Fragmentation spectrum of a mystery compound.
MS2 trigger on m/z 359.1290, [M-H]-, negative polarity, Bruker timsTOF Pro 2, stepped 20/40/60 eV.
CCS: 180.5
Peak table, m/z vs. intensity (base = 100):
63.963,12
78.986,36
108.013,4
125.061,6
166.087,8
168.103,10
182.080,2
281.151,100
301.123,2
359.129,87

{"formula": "C15H24N2O6S", "smiles": "CS(=O)(=O)N(CC(=O)O)CC1CN(C(=O)C2CC2C2CC2)CCO1"}
